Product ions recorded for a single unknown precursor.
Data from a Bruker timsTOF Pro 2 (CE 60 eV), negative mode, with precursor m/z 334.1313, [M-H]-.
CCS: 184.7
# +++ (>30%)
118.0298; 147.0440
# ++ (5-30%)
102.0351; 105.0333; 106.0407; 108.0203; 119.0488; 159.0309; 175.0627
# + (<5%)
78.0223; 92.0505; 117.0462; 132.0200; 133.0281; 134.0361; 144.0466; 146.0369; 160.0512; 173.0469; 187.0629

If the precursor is [M-H]-, then M = 334.1313 + 1.0073 = 335.1386 Da.
Elemental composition C18H17N5O2 (+1.0 ppm, RDBE 13), picked from 49 formulas within 10 ppm.
Peak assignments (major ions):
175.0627 C8H7N4O-, loss of C10H9NO
119.0488 C8H7O-, loss of C10H9N5O
106.0407 C5H4N3-, loss of C13H12N2O2
105.0333 C7H5O-, loss of C11H11N5O
102.0351 C7H4N-, loss of C11H12N4O2
Putative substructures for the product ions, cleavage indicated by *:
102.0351 *c1cccc(C#N)c1
Correct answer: n12nccc1[nH]c(CN1CCOC(c3cccc(C#N)c3)C1)cc2=O with formula C18H17N5O2
